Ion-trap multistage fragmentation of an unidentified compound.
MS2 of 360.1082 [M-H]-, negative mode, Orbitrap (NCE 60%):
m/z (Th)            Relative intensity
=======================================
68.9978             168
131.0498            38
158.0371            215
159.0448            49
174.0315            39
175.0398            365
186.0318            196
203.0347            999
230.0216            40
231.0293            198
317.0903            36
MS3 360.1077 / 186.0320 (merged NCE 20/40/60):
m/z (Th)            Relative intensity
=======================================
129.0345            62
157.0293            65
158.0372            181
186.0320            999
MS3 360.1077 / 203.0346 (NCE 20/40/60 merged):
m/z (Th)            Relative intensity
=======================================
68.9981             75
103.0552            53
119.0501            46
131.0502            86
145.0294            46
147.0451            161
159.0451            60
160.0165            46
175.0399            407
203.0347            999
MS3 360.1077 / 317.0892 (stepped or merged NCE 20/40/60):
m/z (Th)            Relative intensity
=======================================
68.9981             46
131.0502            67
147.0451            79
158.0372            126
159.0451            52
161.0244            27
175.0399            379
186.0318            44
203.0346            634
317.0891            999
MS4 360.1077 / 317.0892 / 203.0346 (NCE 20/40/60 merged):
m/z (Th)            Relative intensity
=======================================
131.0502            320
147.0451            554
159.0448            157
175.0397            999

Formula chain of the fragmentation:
C18H18NO7-, minus C7H12NO4 gives C11H6O3-
C18H18NO7-, minus C7H11NO3 gives C11H7O4-
C18H18NO7-, minus C2H3O gives C16H15NO6-, minus C5H8NO2 gives C11H7O4-
Deduce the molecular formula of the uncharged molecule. C18H19NO7. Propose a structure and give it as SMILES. C1CN(C(=O)Cc2c(C)c3cc(OC)c(O)c(C=O)c3oc2=O)CCO1.
